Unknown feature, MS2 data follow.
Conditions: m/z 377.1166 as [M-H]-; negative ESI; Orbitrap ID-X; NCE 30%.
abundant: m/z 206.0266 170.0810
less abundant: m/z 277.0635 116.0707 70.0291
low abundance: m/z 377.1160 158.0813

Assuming [M-H]-, what neutral mass results? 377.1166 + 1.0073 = 378.1239 Da.
There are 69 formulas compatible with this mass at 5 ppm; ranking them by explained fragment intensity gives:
C15H20F2N2O7 +0.1 ppm, 100%
C12H23N6O4PS -0.1 ppm, 100%
C11H19FN8O4S +1.3 ppm, 100%
C18H22N2O5S -2.8 ppm, 100%
C12H21F3N2O8 -3.0 ppm, 100%
Same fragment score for C18H22N2O5S and C15H20F2N2O7; reported formula C18H22N2O5S (error -2.8 ppm, RDBE 9).
Consistent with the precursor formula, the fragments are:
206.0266 C10H8NO2S-, loss of C8H13NO3
170.0810 C8H12NO3-, loss of C10H9NO2S
116.0707 C5H10NO2-, loss of C13H11NO3S
70.0291 C3H4NO-, loss of C15H17NO4S
Structural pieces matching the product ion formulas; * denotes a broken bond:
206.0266 *NS(=O)(=O)c1ccc2ccccc2c1
170.0810 *CCC(=O)NCC(C)(C)C(=O)O
116.0707 *NCC(C)(C)C(=O)O
Best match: 2,2-dimethyl-3-[3-(naphthalene-2-sulfonamido)propanamido]propanoic acid (C18H22N2O5S), SMILES CC(C)(CNC(=O)CCNS(=O)(=O)c1ccc2ccccc2c1)C(=O)O
